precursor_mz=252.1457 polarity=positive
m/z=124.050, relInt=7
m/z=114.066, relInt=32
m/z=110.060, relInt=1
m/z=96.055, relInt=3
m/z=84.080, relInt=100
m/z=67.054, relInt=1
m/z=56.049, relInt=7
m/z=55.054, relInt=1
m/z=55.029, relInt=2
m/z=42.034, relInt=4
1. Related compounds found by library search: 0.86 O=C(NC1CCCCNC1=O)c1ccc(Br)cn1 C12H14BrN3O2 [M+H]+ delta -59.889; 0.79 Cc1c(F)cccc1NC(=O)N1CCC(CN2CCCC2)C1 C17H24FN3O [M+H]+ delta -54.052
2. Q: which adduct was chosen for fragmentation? [M+H]+
3. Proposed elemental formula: C11H17N5O2
4. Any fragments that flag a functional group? 84.080 = tetrahydropyridinium (piperidine type)
5. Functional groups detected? amide, piperidine
6. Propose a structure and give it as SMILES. Cc1nc(CC(=O)N2CCCCC2C(N)=O)n[nH]1
7. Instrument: Orbitrap ID-X
8. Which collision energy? 60% (normalized)
